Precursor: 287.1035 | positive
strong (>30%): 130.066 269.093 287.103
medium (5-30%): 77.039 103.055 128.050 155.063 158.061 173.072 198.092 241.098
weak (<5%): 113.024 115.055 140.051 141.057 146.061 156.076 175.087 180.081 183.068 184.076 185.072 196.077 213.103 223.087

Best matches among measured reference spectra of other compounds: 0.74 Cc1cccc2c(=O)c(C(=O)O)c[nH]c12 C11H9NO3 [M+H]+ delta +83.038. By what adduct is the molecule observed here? [M+H]+. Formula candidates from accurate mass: C8H11F5N6 (-1.1 ppm), C15H14N2O4 (+3.0 ppm), C12H18N2O4S (-8.8 ppm); 39 CHNOPSFCl formulas within 10 ppm. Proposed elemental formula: C15H14N2O4. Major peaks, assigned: 269.093 C15H13N2O3+, 158.061 C10H8NO+, 130.066 C9H8N+. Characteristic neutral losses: H2O (water) to 269.093. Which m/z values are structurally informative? 77.039 = phenyl. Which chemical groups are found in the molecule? carboxylic acid, amide, benzene ring, pyridine. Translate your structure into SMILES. O=C(O)C1CC1C(=O)NCc1cc(=O)[nH]c2ccccc12. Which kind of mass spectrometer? Bruker timsTOF Pro 2. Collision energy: 20/40/60 eV combined. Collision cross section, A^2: 159.8.
